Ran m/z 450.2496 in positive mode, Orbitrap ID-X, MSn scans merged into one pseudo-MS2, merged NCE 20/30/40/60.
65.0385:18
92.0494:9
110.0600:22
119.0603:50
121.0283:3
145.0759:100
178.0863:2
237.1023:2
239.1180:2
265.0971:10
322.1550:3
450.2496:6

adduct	[M+H]+
neutral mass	449.2427
formula	C25H31N5O3
precursor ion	C25H32N5O3+
groups	amide, tertiary amine, benzene ring, pyridine, piperidine, imidazole
smiles	Cc1ccc2nc(COc3ccccc3C(=O)NCCCN3CCCC(C(N)=O)C3)cn2c1
